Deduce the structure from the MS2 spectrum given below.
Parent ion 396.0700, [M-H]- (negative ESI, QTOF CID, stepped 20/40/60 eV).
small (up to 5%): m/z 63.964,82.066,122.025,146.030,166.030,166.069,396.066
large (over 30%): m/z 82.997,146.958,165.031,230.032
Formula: C16H19N3O5S2
Smiles: NC(=O)c1ccc(CNC(=O)c2sccc2S(=O)(=O)N2CCCCC2)o1
